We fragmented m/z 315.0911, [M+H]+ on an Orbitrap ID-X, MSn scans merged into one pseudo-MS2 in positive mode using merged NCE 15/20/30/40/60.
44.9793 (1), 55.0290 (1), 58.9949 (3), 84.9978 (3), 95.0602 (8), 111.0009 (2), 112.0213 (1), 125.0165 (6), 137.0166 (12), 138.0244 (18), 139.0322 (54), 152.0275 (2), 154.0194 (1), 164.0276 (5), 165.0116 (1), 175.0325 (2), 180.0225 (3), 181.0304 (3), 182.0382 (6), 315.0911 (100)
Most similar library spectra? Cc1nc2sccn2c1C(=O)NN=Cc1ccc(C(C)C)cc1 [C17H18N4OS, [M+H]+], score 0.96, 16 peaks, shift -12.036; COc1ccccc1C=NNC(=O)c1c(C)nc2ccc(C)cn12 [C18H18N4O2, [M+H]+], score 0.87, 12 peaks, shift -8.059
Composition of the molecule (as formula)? C15H14N4O2S
Molecular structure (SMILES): COc1cccc(C=NNC(=O)c2c(C)nc3sccn23)c1
